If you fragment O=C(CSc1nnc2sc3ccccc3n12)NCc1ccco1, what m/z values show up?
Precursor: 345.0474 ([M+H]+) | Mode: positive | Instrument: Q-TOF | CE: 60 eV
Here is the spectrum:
dominant, > 30 %: m/z 81.034 [C5H5O+] / 102.035 [C7H4N+] / 177.978 / 191.982
intermediate, 5–30 %: m/z 134.006 [C7H4NS+] / 149.017 / 165.979
CCS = 179.0
